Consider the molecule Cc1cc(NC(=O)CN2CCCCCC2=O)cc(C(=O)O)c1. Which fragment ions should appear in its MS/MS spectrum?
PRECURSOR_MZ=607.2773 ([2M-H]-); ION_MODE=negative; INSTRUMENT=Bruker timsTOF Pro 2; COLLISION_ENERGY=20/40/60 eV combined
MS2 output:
high [30-100%]	303.1358 [C16H19N2O4-]
mid [5-30%]	259.1449 [C15H19N2O2-]
low [0-5%]	106.0655 [C7H8N-]	163.0875 [C9H11N2O-]
